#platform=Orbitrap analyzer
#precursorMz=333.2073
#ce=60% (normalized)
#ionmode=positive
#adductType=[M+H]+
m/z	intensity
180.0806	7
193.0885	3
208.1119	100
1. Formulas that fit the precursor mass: C21H24N4 (-0.2 ppm), C8H23F3N10O (-2.5 ppm), C18H30F2OS (+4.5 ppm); 11 CHNOPSFCl formulas within 5 ppm
2. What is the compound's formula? C21H24N4
3. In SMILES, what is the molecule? CCn1c2ccccc2c2cc(CNCCCn3ccnc3)ccc21
